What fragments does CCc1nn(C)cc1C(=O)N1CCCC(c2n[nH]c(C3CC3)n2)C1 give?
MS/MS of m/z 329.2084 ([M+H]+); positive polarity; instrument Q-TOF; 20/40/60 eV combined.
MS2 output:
strong (>30%): 137.071 [C7H9N2O+]
medium (5-30%): 109.076 [C6H9N2+] 219.125 [C11H15N4O+] 329.209 [C17H25N6O+]
weak (<5%): 82.028 [C4H4NO+] 92.050 [C6H6N+] 122.048
CCS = 179.0
